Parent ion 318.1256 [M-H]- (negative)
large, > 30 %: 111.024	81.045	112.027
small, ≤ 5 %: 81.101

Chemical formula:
C16H18FN3O3
Determine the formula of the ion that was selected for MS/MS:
C16H17FN3O3-
Q: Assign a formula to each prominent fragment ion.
81.045 C4H5N2-
Detected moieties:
amide; benzene ring; pyrazole; aryl fluoride
SMILES:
Cn1nccc1C1OCCC1NC(=O)COc1ccc(F)cc1
Which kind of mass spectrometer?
Bruker timsTOF Pro 2
CE:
40 eV
Collision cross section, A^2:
182.9
